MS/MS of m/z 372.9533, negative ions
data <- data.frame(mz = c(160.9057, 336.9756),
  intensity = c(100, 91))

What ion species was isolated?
[M+Cl]-
If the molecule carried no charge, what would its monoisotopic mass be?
337.9837
Candidate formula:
C12H11BrN4OS
Give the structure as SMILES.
O=C(NC1CN(c2cnccn2)C1)c1cc(Br)cs1
Title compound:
4-bromo-N-[1-(pyrazin-2-yl)azetidin-3-yl]thiophene-2-carboxamide
Instrument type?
Orbitrap ID-X
Collision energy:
merged NCE 15/20/60
